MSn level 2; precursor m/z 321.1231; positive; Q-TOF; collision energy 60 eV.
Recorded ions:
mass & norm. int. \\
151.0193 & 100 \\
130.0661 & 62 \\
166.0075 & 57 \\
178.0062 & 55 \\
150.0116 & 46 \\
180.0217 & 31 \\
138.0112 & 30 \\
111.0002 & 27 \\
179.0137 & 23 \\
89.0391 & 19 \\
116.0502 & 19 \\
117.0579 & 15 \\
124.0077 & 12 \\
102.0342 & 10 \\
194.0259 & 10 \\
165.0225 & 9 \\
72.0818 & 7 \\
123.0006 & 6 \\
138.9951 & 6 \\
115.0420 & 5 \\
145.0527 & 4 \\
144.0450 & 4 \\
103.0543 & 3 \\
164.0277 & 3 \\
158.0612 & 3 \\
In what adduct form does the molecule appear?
[M+H]+
MolecularFormula:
C14H17ClN6O
Candidate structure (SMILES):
Cn1nnc(CNc2ccc(Cl)cc2C(=O)N2CCCC2)n1
